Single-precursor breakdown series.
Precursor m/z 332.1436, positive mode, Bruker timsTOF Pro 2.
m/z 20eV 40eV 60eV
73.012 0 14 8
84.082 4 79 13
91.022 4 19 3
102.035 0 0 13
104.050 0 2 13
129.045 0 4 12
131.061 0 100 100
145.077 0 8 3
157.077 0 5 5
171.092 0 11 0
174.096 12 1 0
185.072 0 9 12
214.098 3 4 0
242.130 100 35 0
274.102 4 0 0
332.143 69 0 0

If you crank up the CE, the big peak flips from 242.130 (C14H16N3O+) to 131.061 (C8H7N2+).
How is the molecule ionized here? [M+H]+. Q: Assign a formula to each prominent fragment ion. 242.130 C14H16N3O+; 185.072 C11H9N2O+; 174.096 C8H16NOS+; 171.092 C11H11N2+; 131.061 C8H7N2+; 129.045 C8H5N2+; 104.050 C7H6N+; 102.035 C7H4N+. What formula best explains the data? C17H21N3O2S. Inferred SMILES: CC1CN(C2CCN(c3ccc(C#N)cc3)C2=O)CC(C)S1=O.
